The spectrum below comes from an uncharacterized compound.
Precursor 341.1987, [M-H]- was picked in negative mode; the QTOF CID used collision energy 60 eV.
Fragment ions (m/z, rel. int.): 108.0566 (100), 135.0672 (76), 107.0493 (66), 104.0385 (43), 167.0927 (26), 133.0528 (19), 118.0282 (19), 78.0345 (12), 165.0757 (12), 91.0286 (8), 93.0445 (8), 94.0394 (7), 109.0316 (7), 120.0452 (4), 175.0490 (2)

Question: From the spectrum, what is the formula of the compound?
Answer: C19H26N4O2
Question: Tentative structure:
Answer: COC1CN(Cc2ccccc2OC2CCCC2)CC1c1c[nH]nn1
